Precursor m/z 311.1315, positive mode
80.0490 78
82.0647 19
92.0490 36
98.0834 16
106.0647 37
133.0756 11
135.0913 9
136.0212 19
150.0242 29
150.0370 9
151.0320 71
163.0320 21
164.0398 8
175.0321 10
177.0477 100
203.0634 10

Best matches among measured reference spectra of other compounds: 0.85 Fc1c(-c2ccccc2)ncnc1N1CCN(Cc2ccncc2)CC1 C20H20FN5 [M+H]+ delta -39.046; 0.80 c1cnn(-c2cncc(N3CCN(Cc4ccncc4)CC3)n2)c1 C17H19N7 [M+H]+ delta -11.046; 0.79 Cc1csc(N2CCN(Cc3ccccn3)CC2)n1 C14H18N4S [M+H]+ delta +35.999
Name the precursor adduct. [M+H]+
MolecularFormula: C17H18N4S
Ion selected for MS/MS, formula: C17H19N4S+
Substructure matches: tertiary amine, benzene ring, pyridine, piperazine
Proposed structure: c1ccc2c(N3CCN(Cc4ccncc4)CC3)nsc2c1
What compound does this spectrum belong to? 3-{4-[(pyridin-4-yl)methyl]piperazin-1-yl}-1,2-benzothiazole
Instrument: Orbitrap ID-X
Energy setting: NCE 60%
